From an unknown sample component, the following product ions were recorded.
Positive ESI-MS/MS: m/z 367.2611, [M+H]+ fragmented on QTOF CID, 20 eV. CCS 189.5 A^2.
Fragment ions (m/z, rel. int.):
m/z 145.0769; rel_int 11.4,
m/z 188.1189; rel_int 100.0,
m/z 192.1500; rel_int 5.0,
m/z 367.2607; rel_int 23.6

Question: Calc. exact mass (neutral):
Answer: 366.2532
Question: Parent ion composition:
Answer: C21H31N6+
Question: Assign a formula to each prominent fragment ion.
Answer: 192.1500 C11H18N3+; 188.1189 C11H14N3+; 145.0769 C9H9N2+
Question: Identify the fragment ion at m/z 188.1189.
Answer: C11H14N3+
Question: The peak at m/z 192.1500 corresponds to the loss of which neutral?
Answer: C10H13N3
Question: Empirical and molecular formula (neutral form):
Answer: C21H30N6
Question: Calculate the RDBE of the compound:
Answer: 10
Question: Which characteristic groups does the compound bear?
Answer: tertiary amine, pyridine, piperidine, imidazole, pyrazole
Question: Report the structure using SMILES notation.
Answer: Cc1ccc2nc(CN(C)CC3CCCN(C)C3c3cnn(C)c3)cn2c1
